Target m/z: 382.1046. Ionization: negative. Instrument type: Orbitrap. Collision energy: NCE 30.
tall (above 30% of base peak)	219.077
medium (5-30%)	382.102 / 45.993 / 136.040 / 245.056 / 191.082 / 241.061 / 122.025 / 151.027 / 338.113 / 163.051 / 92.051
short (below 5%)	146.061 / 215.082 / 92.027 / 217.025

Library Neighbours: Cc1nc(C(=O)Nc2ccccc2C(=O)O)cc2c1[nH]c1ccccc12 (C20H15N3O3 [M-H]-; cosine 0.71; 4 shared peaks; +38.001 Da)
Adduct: [M-H]-
Candidate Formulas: C19H17N3O6 (+0.4 ppm), C12H17N9O4S (-1.4 ppm), C12H23ClN5O5P (-1.7 ppm), C14H26ClF4NS2 (-3.3 ppm), C19H20ClF2NO3 (+5.0 ppm); 66 CHNOPSFCl formulas within 5 ppm
Formula: C19H17N3O6
Fragments: 219.077 C11H11N2O3-, 136.040 C7H6NO2-, 45.993 NO2-
Class: Benzenoids > Benzene and substituted derivatives > Benzoic acids and derivatives
Smiles: O=C(O)c1ccccc1NC(=O)C1CCCN1C(=O)c1ccc([N+](=O)[O-])cc1
Name: 2-[[1-(4-nitrobenzoyl)pyrrolidine-2-carbonyl]amino]benzoic acid
